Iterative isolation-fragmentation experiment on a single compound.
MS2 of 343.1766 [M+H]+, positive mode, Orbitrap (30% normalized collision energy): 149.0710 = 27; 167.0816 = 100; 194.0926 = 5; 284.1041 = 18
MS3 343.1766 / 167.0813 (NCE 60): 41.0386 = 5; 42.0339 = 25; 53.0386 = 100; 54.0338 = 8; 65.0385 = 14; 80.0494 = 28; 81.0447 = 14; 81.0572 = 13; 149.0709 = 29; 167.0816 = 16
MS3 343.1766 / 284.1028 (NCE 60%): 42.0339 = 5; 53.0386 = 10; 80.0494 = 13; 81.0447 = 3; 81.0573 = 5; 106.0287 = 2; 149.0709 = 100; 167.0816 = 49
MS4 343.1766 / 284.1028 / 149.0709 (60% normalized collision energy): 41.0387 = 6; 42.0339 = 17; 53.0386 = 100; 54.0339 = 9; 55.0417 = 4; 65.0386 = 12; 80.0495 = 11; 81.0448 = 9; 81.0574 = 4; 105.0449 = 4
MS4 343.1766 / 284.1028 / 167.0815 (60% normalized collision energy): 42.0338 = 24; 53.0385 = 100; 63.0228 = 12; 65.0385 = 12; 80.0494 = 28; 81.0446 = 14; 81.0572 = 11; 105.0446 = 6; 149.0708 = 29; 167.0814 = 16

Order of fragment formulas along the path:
C18H23N4O3+, minus C3H9N gives C15H14N3O3+, minus C7H5NO2 gives C8H9N2O+
Formula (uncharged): C18H22N4O3
2D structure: CC(C)Oc1ccc(NC(=O)c2cc(C3CC3)n(C)n2)cc1C(N)=O
